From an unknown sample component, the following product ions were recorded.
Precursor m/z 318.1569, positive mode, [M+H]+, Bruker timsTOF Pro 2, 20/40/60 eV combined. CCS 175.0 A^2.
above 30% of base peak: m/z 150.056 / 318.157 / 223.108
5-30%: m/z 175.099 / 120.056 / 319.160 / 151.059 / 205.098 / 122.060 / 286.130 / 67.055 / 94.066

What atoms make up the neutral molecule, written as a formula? C15H19N5O3. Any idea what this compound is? 5-[(2S,4R)-1-(2-cyclobutyl-1,3-oxazole-4-carbonyl)-4-methoxypyrrolidin-2-yl]-1H-1,2,4-triazole. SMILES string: COC1CC(c2ncn[nH]2)N(C(=O)c2coc(C3CCC3)n2)C1.
